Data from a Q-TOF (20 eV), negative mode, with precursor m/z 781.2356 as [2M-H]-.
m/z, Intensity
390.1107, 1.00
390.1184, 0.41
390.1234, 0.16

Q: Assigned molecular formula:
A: C18H21N3O5S
